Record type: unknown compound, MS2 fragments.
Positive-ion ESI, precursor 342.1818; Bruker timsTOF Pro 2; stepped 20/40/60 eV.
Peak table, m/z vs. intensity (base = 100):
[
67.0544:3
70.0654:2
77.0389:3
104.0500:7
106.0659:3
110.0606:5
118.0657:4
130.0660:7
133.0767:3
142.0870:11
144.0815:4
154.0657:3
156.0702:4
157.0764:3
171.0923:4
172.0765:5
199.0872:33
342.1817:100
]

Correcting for [M+H]+, the parent compound comes out at 342.1818 - 1.0073 = 341.1745 Da.
Entry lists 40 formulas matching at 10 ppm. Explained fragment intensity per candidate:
C19H23N3O3 +1.7 ppm, 96%
C9H21F2N9O3 +2.9 ppm, 74%
C13H24N7O2P +4.7 ppm, 61%
C12H20FN9O2 +6.2 ppm, 65%
C15H19N9O +9.6 ppm, 85%
Second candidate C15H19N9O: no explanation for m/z 142.0870. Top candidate C19H23N3O3: C7H12NO2+.
Assigned: C19H23N3O3; ppm error +1.7; rings + double bonds 10.
Diagnostic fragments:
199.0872 C12H11N2O+, loss of C7H13NO2
171.0923 C11H11N2+, loss of C8H13NO3
156.0702 C10H8N2+, loss of C9H16NO3
142.0870 C7H12NO2+, loss of C12H12N2O
110.0606 C6H8NO+, loss of C13H16N2O2
The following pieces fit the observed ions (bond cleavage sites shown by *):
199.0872 *C(=O)c1c(C)nn(-c2ccccc2)c1C
171.0923 *c1c(C)nn(-c2ccccc2)c1C
142.0870 *N1CCC(C(=O)OC)CC1
Result: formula C19H23N3O3, SMILES c1cccc(-n2nc(C)c(C(=O)N3CCC(C(=O)OC)CC3)c2C)c1
